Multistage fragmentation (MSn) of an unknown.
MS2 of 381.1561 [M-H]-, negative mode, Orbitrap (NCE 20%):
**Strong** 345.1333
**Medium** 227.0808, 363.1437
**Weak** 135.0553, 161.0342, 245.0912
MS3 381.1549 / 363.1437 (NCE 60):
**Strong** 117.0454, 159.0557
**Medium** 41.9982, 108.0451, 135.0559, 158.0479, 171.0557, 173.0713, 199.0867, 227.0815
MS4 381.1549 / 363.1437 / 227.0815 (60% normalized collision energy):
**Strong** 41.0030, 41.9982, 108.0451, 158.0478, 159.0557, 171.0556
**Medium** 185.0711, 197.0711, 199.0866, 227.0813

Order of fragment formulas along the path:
C20H21N4O4-, minus H2O gives C20H19N4O3-, minus C7H8N2O gives C13H11N2O2-
What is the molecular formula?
C20H22N4O4
Give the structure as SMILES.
C(CCC(=O)Nc1ccccc1C(N)=O)CC(=O)Nc1ccccc1C(N)=O
